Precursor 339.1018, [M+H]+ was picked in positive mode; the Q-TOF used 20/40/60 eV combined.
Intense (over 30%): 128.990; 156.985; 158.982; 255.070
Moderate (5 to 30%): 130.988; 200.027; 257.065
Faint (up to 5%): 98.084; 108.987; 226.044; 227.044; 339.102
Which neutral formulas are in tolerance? C15H16ClFN4O2 (-0.2 ppm), C15H18F4O2S (-5.4 ppm), C13H12F6N4 (-6.2 ppm), C11H22Cl2F2N2O3 (-9.0 ppm); 93 CHNOPSFCl formulas within 10 ppm. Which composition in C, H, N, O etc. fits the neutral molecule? C15H16ClFN4O2. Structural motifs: amide; tertiary amine; benzene ring; piperazine; aryl fluoride; aryl chloride. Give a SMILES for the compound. Cc1nc(CN2CCN(C(=O)c3ccc(Cl)c(F)c3)CC2)no1.
